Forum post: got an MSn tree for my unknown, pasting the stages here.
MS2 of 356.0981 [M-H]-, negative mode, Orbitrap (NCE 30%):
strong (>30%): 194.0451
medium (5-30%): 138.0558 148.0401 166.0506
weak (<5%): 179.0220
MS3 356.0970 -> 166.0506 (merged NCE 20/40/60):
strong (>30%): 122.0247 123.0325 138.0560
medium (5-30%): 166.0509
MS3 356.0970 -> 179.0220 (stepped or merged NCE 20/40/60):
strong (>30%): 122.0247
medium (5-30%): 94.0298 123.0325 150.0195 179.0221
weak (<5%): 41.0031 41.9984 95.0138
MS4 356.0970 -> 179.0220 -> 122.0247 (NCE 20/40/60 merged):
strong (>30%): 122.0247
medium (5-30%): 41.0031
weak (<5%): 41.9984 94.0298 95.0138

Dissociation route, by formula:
C15H18NO9- -(C7H10O6)-> C8H8NO3-
C15H18NO9- -(C7H13O5)-> C8H5NO4- -(C2HO2)-> C6H4NO2-
Q: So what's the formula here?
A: C15H19NO9
Q: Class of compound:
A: Organic oxygen compounds > Organooxygen compounds > Carbohydrates and carbohydrate conjugates
Q: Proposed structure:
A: COc1ccc2c(c1)OC(OC1OC(CO)C(O)C(O)C1O)C(=O)N2
Q: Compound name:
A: (2S,3R,4S,5S,6R)-2-[[(2R)-3-hydroxy-7-methoxy-2H-1,4-benzoxazin-2-yl]oxy]-6-(hydroxymethyl)oxane-3,4,5-triol
Q: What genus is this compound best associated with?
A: Zea
